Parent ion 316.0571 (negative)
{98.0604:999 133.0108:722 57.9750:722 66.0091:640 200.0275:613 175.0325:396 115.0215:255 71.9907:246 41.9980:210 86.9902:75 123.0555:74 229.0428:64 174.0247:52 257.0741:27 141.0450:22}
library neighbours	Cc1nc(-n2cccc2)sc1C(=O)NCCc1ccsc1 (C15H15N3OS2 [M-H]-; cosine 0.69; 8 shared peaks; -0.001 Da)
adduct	[M-H]-
formula	C15H15N3OS2
fragments	175.0325 C9H7N2S-, 98.0604 C5H8NO-, 57.9750 CNS-
diagnostic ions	41.9980 = cyanate
smiles	O=C(NC(=S)Nc1nc(-c2ccccc2)cs1)C1CCC1
instrument	Orbitrap ID-X
collision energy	NCE 60%
